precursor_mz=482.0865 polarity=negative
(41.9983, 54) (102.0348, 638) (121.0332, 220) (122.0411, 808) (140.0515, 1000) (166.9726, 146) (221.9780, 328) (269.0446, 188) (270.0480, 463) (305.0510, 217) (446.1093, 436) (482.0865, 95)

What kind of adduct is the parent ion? [M+Cl]-. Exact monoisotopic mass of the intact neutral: 447.1184. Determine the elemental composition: C22H23ClFN3O2S. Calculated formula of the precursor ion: C22H23Cl2FN3O2S-. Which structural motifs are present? alcohol, urea, benzene ring, thiazole, aryl fluoride, aryl chloride. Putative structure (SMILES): CC(C)(C)c1nc(-c2cccc(Cl)c2)c(CNC(=O)Nc2ccc(CO)c(F)c2)s1. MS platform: Orbitrap ID-X, MSn scans merged into one pseudo-MS2. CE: NCE 20/30/40/60 merged.
